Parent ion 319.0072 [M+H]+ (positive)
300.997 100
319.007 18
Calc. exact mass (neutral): 318.0004
Formula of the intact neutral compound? C14H11BrN2O2
What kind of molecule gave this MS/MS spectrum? Organoheterocyclic compounds > Indoles and derivatives > Indolines
Resolved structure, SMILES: O=C1Nc2ccc(Br)cc2C1(O)Cc1ccccn1
Instrument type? Orbitrap ID-X
CE: 20% (normalized)
